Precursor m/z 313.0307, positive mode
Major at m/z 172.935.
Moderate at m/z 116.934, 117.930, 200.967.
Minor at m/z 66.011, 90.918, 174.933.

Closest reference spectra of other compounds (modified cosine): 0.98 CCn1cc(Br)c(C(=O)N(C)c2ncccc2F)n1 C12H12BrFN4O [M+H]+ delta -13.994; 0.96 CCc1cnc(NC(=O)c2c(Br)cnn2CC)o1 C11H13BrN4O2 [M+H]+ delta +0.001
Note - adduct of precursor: [M+H]+
Formula: C11H13BrN4O2
Label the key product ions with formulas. 200.967 C6H6BrN2O+, 172.935 C4H2BrN2O+
In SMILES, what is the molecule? CCc1cnc(NC(=O)c2nn(CC)cc2Br)o1
Name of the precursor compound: 4-bromo-1-ethyl-N-(5-ethyl-1,3-oxazol-2-yl)-1H-pyrazole-3-carboxamide
MS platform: Bruker timsTOF Pro 2
Which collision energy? 60 eV
Collision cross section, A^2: 162.1
